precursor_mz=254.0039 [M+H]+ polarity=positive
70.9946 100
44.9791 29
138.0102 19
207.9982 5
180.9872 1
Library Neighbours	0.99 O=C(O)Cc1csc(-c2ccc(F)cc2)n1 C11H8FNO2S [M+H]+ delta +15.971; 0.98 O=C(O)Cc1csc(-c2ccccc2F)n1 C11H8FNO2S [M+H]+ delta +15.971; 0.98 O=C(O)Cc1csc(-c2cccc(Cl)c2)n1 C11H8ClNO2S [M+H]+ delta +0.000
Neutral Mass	252.9964
Formula	C11H8ClNO2S
Fragments	207.9982 C10H7ClNS+
Smiles	O=C(O)Cc1csc(-c2ccccc2Cl)n1
Instrument	Orbitrap ID-X
Collision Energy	NCE 60
